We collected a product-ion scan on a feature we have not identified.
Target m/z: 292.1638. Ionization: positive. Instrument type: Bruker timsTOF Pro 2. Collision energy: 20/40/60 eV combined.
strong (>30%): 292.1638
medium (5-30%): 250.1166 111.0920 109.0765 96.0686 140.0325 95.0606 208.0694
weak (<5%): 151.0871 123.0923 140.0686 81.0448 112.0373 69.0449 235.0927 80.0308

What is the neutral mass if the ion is [M+H]+? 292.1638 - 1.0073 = 291.1565 Da.
Searched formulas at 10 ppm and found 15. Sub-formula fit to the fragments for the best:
C8H18FN9O2 -0.8 ppm, 59%
C13H20F3N3O +2.3 ppm, 98%
C9H22N7O2P -2.5 ppm, 59%
C11H17N9O +3.2 ppm, 90%
C11H25N5S2 +4.8 ppm, 80%
Only C13H20F3N3O explains m/z 80.0308, assigning it to C2H4F2N+; C11H17N9O does not.
Selected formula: C13H20F3N3O (error +2.3 ppm, RDBE 4).
Peak-by-peak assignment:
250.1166 C10H15F3N3O+, loss of propene (C3H6)
208.0694 C7H9F3N3O+, loss of C6H12
151.0871 C8H11N2O+, loss of C5H10F3N
140.0686 C5H9F3N+, loss of C8H12N2O
140.0325 C4H5F3NO+, loss of C9H16N2
111.0920 C6H11N2+, loss of C7H10F3NO
109.0765 C6H9N2+, loss of C7H12F3NO
96.0686 C5H8N2+, loss of C8H13F3NO
95.0606 C5H7N2+, loss of C8H14F3NO
Substructures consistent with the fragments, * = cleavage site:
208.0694 *c1nccn1CC(=O)N(*)CC(F)(F)F
151.0871 *C(=O)Cn1ccnc1C(C)C
140.0686 *N(CC(F)(F)F)C(C)C
140.0325 *CC(=O)N(*)CC(F)(F)F
Record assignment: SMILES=N(CC(F)(F)F)(C(=O)Cn1ccnc1C(C)C)C(C)C; formula=C13H20F3N3O
